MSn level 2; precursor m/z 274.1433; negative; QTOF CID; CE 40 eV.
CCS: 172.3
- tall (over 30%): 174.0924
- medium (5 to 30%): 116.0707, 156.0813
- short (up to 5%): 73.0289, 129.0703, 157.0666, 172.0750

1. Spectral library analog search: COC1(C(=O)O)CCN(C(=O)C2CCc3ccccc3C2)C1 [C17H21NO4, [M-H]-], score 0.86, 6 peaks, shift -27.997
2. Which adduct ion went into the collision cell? [M-H]-
3. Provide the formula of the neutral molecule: C16H21NO3
4. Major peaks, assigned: 174.0924 C11H12NO-; 156.0813 C11H10N-; 116.0707 C5H10NO2-
5. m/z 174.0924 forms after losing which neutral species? C5H8O2
6. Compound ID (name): 2-methyl-3-[(1,2,3,4-tetrahydronaphthalen-2-yl)formamido]butanoic acid
7. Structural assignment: CC(NC(=O)C1CCc2ccccc2C1)C(C)C(=O)O
